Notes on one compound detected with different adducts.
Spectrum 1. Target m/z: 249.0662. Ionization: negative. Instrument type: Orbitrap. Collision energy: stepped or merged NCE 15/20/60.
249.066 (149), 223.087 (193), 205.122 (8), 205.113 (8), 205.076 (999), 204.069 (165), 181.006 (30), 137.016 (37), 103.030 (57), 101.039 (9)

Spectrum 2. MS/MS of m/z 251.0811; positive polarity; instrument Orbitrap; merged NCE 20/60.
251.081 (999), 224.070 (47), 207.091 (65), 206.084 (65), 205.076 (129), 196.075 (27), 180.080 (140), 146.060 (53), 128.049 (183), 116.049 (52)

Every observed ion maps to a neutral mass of 250.0735 from 249.0662 as [M-H]-; 250.0738 from 251.0811 as [M+H]+.
Question: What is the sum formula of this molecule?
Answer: C15H10N2O2
Question: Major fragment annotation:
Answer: from the [M-H]- precursor, 205.076 C14H9N2-; 204.069 C14H8N2-
Question: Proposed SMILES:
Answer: O=C(O)c1cc(-c2cccnc2)nc2ccccc12
